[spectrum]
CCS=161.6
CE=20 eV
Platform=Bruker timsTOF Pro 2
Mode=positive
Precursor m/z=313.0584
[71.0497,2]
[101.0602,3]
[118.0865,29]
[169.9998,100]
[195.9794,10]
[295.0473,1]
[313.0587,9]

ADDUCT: [M+H]+
CANDIDATE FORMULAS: C9H11F3N4O3S (+2.3 ppm), C9H14FN2O7P (-3.7 ppm), C7H13F4N2O5P (+4.2 ppm); 80 CHNOPSFCl formulas within 10 ppm
FORMULA: C9H11F3N4O3S
FRAGMENTS: 195.9794 C4HF3N3OS+; 118.0865 C5H12NO2+; 101.0602 C5H9O2+
GROUPS: alcohol, urea, trifluoromethyl
SMILES: C(O)C1(NC(=O)Nc2nnc(C(F)(F)F)s2)CCOC1
